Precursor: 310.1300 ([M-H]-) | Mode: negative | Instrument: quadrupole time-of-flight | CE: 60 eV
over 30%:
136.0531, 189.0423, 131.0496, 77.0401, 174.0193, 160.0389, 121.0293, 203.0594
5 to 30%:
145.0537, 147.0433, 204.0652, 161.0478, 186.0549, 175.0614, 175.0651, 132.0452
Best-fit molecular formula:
C15H21NO6
Precursor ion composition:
C15H20NO6-
For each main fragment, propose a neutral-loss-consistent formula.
204.0652 C11H10NO3-; 203.0594 C11H9NO3-; 145.0537 C9H7NO-; 136.0531 C8H8O2-; 131.0496 C9H7O-
Connectivity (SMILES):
COCCN(CC(=O)O)C(=O)c1cc(OC)c(C)c(OC)c1
Known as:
2-[1-(3,5-dimethoxy-4-methylphenyl)-N-(2-methoxyethyl)formamido]acetic acid
